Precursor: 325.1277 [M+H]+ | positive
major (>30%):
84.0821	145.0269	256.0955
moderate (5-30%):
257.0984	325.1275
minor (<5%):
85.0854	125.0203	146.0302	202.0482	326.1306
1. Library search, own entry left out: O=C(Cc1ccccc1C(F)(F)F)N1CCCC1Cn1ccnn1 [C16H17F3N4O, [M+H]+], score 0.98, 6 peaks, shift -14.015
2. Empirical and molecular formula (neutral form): C15H15F3N4O
3. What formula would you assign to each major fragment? 256.0955 C13H13F3NO+, 202.0482 C9H7F3NO+, 145.0269 C7H4F3+, 84.0821 C5H10N+
4. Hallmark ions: 84.0821 = tetrahydropyridinium (piperidine type)
5. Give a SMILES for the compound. O=C(Cc1cc(F)c(F)cc1F)N1CCC(n2ccnn2)CC1
6. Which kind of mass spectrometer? Bruker timsTOF Pro 2
7. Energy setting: 20/40/60 eV combined
8. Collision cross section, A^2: 171.7
